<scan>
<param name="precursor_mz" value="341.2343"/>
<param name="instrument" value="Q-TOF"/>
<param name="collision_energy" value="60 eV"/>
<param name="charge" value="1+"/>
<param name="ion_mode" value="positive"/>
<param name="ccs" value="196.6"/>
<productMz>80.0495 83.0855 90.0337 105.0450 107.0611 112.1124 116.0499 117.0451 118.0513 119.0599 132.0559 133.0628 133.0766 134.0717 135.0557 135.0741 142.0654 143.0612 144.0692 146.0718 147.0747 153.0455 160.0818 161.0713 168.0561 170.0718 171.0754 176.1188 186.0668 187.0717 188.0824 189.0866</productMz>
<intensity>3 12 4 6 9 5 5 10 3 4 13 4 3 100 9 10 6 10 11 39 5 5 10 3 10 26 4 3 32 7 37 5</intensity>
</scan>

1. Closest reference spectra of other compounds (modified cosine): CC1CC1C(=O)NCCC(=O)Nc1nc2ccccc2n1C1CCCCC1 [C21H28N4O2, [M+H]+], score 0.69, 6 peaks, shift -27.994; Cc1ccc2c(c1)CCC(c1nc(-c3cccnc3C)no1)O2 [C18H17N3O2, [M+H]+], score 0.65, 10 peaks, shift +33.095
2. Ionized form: [M+H]+
3. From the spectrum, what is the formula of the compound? C20H28N4O
4. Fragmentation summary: 188.0824 C10H10N3O+; 146.0718 C8H8N3+; 134.0717 C7H8N3+
5. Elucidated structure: CC(C)n1ncc2ccc(NC(=O)C3CN(C4CCCCC4)C3)cc21
